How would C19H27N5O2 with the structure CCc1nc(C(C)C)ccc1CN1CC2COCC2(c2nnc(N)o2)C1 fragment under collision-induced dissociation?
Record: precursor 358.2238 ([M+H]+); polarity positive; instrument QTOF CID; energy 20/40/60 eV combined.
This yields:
358.2241,40% [C19H28N5O2+]  164.1442,7% [C11H18N+]  162.1289,100% [C11H16N+]  147.1050,26% [C10H13N+]  146.0973,29% [C10H12N+]
CCS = 187.5
